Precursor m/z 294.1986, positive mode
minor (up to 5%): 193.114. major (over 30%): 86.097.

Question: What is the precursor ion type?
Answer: [M+H]+
Question: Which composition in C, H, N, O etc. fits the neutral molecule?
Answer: C16H24FN3O
Question: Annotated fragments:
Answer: 86.097 C5H12N+
Question: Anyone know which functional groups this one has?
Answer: amide, tertiary amine, aniline nitrogen, benzene ring, pyrrolidine, aryl fluoride
Question: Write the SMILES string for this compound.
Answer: CCN(CC)CC(=O)Nc1cc(F)cc(N2CCCC2)c1
Question: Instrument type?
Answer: Bruker timsTOF Pro 2
Question: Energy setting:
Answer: 40 eV
Question: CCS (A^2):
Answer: 176.6
